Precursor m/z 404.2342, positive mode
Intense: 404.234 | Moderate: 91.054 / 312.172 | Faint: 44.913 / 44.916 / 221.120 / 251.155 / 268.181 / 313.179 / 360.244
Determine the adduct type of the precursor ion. [M+H]+. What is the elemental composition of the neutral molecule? C25H29N3O2. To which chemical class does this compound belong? Quinolines and derivatives / Indoloquinolines. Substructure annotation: tertiary amine; carbamate; benzene ring; indole; piperidine. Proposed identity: metergoline. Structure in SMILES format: CN1CC(CNC(=O)OCc2ccccc2)CC2c3cccc4c3c(cn4C)CC21. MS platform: Orbitrap ID-X. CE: NCE 20%.
